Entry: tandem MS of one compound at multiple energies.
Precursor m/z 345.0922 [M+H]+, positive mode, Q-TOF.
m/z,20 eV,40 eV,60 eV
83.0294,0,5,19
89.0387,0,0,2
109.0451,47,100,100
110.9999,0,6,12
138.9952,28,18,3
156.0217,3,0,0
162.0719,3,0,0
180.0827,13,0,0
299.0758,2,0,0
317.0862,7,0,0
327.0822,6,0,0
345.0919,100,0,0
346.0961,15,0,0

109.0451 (C7H6F+) becomes the base peak at high energy, while 345.0919 (C17H15ClFN4O+) holds that role at low energy.
1. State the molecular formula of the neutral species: C17H14ClFN4O
2. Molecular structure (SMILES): Cc1c(NC(=O)c2cccc(Cl)c2)nnn1Cc1ccccc1F
